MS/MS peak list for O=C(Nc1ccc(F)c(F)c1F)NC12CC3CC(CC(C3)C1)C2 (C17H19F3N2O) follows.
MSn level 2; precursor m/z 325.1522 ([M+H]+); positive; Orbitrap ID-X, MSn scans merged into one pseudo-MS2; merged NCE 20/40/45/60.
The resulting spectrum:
Large (> 30 %): [135.117 [C10H15+] / 325.152 [C17H20F3N2O+]]
Medium (5–30 %): [51.023 / 55.054 / 65.039 / 67.054 / 79.054 [C6H7+] / 81.070 [C6H9+] / 91.054 / 93.070 [C7H9+] / 95.049 / 107.085 [C8H11+] / 148.037 [C6H5F3N+] / 191.043 [C7H6F3N2O+]]
Small (≤ 5 %): [77.039 [C6H5+] / 101.020]
